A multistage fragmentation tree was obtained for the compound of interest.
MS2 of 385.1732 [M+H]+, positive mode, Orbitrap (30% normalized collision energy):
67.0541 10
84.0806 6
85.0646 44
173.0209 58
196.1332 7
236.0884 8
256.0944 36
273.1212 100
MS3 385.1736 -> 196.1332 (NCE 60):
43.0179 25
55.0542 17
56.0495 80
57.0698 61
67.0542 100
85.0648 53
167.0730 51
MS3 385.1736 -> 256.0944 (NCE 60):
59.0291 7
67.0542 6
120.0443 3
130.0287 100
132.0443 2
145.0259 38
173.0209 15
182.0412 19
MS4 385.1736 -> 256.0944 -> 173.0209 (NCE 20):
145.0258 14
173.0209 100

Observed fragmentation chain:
C19H24F3N2O3+ -(C8H6F3NO)-> C11H18NO2+
C19H24F3N2O3+ -(C6H11NO2)-> C13H13F3NO+ -(C5H9N)-> C8H4F3O+
FORMULA	C19H23F3N2O3
SMILES	O=C(NC1CCN(C(=O)c2ccccc2C(F)(F)F)CC1)C1CCOCC1
